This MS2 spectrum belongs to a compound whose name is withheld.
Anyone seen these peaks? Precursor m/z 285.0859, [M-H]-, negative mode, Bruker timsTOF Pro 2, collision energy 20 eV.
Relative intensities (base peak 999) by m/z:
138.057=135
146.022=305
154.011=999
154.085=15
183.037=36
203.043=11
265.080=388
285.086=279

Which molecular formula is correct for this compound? C13H13F3N2O2
Any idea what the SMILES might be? CC1CC1C(=O)NCC(=O)Nc1ccc(F)c(F)c1F
Can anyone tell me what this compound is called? 2-[(2-methylcyclopropyl)formamido]-N-(2,3,4-trifluorophenyl)acetamide
